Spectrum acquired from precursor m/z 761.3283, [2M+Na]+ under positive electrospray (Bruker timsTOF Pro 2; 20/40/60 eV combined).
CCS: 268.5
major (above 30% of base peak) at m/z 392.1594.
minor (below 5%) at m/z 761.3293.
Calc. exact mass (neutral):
369.1689
State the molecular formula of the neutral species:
C20H23N3O4
